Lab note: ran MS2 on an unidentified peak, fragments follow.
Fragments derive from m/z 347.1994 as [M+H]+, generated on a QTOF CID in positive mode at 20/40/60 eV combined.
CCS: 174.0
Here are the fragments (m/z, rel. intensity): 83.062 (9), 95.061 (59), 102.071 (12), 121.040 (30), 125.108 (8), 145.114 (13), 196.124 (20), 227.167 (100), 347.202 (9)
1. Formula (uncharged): C17H23FN6O
2. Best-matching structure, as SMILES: C(C1CC(F)CN1Cc1nccn1C)N(C)C(=O)Nc1cccnc1
